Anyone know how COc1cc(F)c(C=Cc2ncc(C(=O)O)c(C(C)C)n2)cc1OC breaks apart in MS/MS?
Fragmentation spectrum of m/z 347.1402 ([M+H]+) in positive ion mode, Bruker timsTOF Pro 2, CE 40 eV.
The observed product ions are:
80.0502 / 19; 81.0579 / 28; 94.0658 / 53; 96.0814 / 64; 122.0605 / 26
140.0711 / 19; 239.1184 / 17; 267.1128 / 83; 301.0989 / 22; 303.1145 / 37
311.1035 / 42; 312.1099 / 23; 313.1069 / 19; 315.1144 / 27; 317.0938 / 100
327.1352 / 46; 331.1098 / 100; 347.1414 / 28
